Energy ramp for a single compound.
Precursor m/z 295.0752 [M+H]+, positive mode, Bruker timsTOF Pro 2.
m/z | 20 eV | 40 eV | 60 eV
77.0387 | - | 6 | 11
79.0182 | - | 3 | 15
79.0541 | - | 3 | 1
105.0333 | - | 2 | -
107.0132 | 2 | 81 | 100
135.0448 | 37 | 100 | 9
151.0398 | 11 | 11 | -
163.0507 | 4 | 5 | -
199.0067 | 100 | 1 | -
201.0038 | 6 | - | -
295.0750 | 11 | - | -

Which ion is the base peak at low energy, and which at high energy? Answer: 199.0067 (C8H7O4S+) and 107.0132 (C6H3O2+), respectively.
- Formula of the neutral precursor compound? C13H14N2O4S
- Translate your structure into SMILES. O=S(=O)(c1ccc2c(c1)OCCO2)n1nc(C)cc1C
